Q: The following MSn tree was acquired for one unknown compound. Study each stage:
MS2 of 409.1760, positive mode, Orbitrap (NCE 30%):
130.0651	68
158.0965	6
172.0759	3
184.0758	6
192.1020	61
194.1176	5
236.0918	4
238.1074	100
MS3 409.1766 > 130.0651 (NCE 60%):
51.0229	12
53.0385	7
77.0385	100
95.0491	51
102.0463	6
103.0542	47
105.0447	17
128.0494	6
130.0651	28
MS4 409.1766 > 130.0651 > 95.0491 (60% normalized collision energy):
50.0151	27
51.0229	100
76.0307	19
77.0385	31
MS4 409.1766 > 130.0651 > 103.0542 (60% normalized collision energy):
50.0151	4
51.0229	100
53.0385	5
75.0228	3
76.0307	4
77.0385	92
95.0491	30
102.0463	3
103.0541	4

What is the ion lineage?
C23H25N2O5+ -(C14H17NO5)-> C9H8N+ -(CHN)-> C8H7+
Adduct: [M+H]+
Formula: C23H24N2O5
Smiles: COc1cc2c(cc1OC)CN(C(=O)CCc1c[nH]c3ccccc13)C(C(=O)O)C2
